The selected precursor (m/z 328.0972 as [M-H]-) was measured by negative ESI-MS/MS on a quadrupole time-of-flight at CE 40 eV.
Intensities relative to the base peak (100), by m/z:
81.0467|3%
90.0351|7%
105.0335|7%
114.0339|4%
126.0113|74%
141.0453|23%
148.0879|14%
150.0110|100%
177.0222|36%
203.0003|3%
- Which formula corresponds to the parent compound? C16H16ClN5O
- SMILES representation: CCCn1cc(NC(=O)c2cnn(-c3ccccc3Cl)c2)cn1
